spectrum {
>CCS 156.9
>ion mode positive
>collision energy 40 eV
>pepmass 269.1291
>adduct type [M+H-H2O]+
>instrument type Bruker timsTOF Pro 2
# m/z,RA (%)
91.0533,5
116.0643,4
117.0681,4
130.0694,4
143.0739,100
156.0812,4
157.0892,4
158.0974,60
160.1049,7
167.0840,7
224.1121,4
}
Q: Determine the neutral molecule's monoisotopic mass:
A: 286.1317
Q: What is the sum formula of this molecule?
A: C16H18N2O3
Q: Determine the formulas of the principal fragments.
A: 158.0974 C11H12N+; 157.0892 C11H11N+; 156.0812 C11H10N+; 143.0739 C10H9N+
Q: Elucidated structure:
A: Cc1cccc2[nH]cc(CCNC(=O)C3CC3C(=O)O)c12
